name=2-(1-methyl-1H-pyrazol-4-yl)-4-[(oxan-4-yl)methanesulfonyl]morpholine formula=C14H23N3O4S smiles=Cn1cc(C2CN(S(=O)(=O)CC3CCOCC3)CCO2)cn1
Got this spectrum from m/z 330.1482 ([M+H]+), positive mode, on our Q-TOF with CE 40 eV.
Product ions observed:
136.088:100[C7H10N3+] 167.106:41 81.070:23[C6H9+] 109.077:22[C6H9N2+] 111.056:17[C5H7N2O+] 107.061:15[C6H7N2+] 99.082:11[C6H11O+] 163.043:10[C6H11O3S+] 95.060:9[C5H7N2+] 83.061:7[C4H7N2+] 125.072:6[C6H9N2O+] 79.054:6[C6H7+]
CCS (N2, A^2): 180.2
